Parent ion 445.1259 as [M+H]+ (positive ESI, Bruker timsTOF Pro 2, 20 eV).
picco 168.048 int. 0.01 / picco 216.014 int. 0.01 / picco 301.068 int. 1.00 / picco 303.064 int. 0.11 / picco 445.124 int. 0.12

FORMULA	C22H24N2O4S2
FRAGMENTS	301.068 C12H17N2O3S2+
SMILES	O=C(Cc1ccc(S(=O)(=O)N2CCCC2)s1)NCCOc1ccc2ccccc2c1
